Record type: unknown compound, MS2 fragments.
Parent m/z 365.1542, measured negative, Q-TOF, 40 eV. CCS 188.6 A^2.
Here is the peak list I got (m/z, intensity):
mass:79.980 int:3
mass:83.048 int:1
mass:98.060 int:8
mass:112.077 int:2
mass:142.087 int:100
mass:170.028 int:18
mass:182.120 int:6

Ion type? [M-H]-. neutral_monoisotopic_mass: 366.1613. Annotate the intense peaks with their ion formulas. 182.120 C10H16NO2-; 170.028 C7H8NO2S-; 142.087 C7H12NO2-; 98.060 C5H8NO-. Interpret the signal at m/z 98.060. C5H8NO-. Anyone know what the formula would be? C18H26N2O4S. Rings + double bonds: 7. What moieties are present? amide, sulfonamide, benzene ring. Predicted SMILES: Cc1ccc(S(=O)(=O)NCCC(=O)N(CC2CCOC2)C2CC2)cc1.
